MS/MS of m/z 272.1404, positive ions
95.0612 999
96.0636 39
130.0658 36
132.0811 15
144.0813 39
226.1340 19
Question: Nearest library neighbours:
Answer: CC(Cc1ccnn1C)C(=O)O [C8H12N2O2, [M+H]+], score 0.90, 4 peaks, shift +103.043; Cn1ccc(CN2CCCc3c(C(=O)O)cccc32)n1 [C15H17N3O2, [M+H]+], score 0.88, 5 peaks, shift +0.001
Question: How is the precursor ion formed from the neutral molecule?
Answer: [M+H]+
Question: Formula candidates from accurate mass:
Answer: C7H19ClFN7O (+2.8 ppm), C15H17N3O2 (+3.9 ppm), C10H15F2N7 (-9.5 ppm); 19 CHNOPSFCl formulas within 10 ppm
Question: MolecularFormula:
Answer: C15H17N3O2
Question: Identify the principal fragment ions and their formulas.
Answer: 144.0813 C10H10N+, 130.0658 C9H8N+, 95.0612 C5H7N2+
Question: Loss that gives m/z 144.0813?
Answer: C5H8N2O2
Question: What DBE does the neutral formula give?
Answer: 9
Question: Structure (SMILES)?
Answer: Cn1ccc(CN2CCC(C(=O)O)c3ccccc32)n1
Question: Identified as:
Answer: 1-[(1-methyl-1H-pyrazol-3-yl)methyl]-1,2,3,4-tetrahydroquinoline-4-carboxylic acid
Question: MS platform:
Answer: Bruker timsTOF Pro 2
Question: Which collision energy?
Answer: 40 eV
